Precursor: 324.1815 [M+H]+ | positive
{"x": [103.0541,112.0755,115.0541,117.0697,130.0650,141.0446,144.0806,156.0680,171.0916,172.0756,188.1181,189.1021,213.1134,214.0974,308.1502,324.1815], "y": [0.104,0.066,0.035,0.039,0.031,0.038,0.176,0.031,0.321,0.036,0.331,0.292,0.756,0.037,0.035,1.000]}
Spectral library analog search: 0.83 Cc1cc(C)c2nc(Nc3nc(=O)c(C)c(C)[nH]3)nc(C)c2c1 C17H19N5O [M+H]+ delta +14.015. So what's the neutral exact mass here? 323.1746. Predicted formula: C18H21N5O. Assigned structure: Cc1cc2nc(Nc3nc(=O)cc(C(C)C)[nH]3)nc(C)c2cc1C. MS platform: Orbitrap ID-X, MSn scans merged into one pseudo-MS2. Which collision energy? NCE 20/40/60 merged.
